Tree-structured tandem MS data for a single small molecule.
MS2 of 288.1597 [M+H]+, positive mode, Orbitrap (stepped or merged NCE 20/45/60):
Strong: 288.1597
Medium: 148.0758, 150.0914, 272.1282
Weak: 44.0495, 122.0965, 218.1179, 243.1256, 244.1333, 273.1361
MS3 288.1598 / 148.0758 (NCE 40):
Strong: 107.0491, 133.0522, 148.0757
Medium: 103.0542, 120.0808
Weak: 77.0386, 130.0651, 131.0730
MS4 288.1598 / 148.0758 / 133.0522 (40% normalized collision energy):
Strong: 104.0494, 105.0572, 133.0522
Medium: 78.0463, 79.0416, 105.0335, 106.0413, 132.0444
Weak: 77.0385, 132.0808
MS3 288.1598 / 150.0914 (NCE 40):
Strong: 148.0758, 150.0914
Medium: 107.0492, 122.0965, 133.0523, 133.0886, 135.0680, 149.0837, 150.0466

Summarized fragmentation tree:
C17H22NO3+, minus C8H12O2 gives C9H10NO+, minus CH3 gives C8H7NO+
C17H22NO3+, minus C8H10O2 gives C9H12NO+
Formula	C17H21NO3
Class	Pyrrolidines / Phenylpyrrolidines
Smiles	COc1ccc(C23CCC(=O)C=C2N(C)CC3)cc1OC
Name	D7-Mesembrenone
